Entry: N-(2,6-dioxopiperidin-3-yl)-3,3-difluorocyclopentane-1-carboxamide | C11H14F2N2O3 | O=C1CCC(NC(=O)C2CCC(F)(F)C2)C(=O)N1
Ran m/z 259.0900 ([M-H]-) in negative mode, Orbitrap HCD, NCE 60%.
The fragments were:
**TALL, >30%** 41.998 [CNO-] 127.051 [C5H7N2O2-] 109.040 [C5H5N2O-] 82.029 [C4H4NO-] 65.039 [C5H5-]
**MEDIUM, 5-30%** 67.030 [C3H3N2-] 128.051 [C6H7FNO-] 58.029 [C2H4NO-]
**SHORT, <5%** 70.029 [C3H4NO-] 129.035 71.025 [C2H3N2O-] 128.035 83.030 [C5H4F-]
